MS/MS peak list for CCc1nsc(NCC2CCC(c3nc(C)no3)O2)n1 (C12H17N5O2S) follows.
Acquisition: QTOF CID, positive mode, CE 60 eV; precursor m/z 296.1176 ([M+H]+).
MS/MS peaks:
mass/charge Intensity
168.0586 0.16
142.0432 0.17
113.0169 0.68
107.0603 0.17
103.0324 0.16
102.0370 0.25
95.0600 0.18
88.0213 1.00
87.0030 0.24
86.0057 0.96
83.0493 0.21
81.0447 0.33
80.0493 0.35
75.0008 0.19
69.0446 0.24
67.0414 0.17
Ion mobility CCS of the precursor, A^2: 162.6
